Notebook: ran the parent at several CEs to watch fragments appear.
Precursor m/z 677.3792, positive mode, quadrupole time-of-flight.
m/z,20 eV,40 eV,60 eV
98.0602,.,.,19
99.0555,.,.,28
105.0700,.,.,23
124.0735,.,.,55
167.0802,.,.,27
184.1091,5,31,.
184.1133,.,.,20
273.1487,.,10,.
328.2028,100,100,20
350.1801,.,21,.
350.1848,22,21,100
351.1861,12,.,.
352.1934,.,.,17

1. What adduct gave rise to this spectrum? [2M+Na]+
2. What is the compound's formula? C19H25N3O2
3. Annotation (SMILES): O=C(NC(CC1CC1)c1ccccc1)N1CC(N2CCCC2=O)C1
4. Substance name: N-(2-cyclopropyl-1-phenylethyl)-3-(2-oxopyrrolidin-1-yl)azetidine-1-carboxamide
